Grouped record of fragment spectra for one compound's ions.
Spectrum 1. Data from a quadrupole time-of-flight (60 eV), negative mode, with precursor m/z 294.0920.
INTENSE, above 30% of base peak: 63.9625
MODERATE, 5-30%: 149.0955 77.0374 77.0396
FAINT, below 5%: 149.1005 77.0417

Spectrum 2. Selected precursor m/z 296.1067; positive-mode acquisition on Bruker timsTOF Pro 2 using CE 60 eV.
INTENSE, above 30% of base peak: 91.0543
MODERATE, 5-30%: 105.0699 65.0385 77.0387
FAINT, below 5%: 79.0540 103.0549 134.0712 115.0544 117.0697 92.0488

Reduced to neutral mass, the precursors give 295.0993 from 294.0920 as [M-H]-; 295.0994 from 296.1067 as [M+H]+.
formula: C13H17N3O3S
fragments: from the [M+H]+ precursor, 79.0540 C6H7+; 77.0387 C6H5+
smiles: Cc1nc(NS(=O)(=O)c2ccccc2C(C)(C)C)no1
